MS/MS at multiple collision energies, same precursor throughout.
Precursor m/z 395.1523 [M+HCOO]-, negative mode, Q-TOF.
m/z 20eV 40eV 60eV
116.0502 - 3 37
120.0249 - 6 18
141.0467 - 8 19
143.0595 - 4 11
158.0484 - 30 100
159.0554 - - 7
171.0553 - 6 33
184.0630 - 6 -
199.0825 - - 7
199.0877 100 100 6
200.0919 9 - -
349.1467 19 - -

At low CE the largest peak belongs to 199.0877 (C12H11N2O-); by high CE, 158.0484 (C9H6N2O-) is largest.
Fragments: 349.1467 C20H18FN4O-, 199.0877 C12H11N2O-, 171.0553 C10H7N2O-, 158.0484 C9H6N2O-, 120.0249 C7H3FN-, 116.0502 C8H6N-
Formula: C20H19FN4O
Smiles: c1ccncc1C1C(NCc2ccc(C#N)c(F)c2)CC(=O)N1C1CC1
